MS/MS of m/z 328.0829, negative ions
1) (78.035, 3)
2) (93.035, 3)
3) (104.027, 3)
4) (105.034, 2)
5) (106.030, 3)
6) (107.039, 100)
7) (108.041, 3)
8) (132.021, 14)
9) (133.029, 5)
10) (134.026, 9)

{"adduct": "[M-H]-", "candidate_formulas": "C17H15NO6 (+0.7 ppm), C14H16FNO7 (-2.7 ppm), C9H13FN9O2P (-3.7 ppm), C13H16F5NOS (+8.8 ppm), C8H18ClFN7O2P (-9.2 ppm); 66 CHNOPSFCl formulas within 10 ppm", "formula": "C17H15NO6", "rdbe": "11", "smiles": "COc1ccc(NC(=O)Cc2ccc3c(c2)OCO3)c(C(=O)O)c1", "name": "2-[2-(1,3-dioxaindan-5-yl)acetamido]-5-methoxybenzoic acid", "instrument": "Bruker timsTOF Pro 2", "collision_energy": "60 eV", "ccs": "181.9"}
